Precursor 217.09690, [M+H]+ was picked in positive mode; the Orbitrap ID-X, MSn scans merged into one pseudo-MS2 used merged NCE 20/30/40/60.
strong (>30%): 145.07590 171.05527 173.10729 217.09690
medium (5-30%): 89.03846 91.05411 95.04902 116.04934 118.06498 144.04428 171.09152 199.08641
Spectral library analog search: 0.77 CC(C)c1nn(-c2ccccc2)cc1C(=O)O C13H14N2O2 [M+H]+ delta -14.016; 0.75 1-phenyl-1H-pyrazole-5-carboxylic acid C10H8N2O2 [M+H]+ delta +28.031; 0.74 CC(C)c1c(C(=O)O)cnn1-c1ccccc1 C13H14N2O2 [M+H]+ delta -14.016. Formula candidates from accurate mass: C12H12N2O2 (-1.2 ppm), C9H16ClF3 (+1.7 ppm), C7H13ClN6 (+2.8 ppm); 4 CHNOPSFCl formulas within 5 ppm. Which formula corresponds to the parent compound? C12H12N2O2. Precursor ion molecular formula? C12H13N2O2+. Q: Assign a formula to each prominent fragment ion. 199.08641 C12H11N2O+, 173.10729 C11H13N2+, 171.09152 C11H11N2+, 171.05527 C10H7N2O+, 145.07590 C9H9N2+. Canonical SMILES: CCn1ncc(C(=O)O)c1-c1ccccc1.
